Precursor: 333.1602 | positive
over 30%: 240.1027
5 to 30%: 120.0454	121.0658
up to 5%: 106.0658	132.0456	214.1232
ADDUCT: [M+H]+
NEUTRAL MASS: 332.1525
FORMULA: C21H20N2O2
SMILES: c1ccc(CNc2ccccc2C(=O)Nc2ccccc2)cc1OC
INSTRUMENT: Bruker timsTOF Pro 2
COLLISION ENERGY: 20 eV
CCS: 180.6
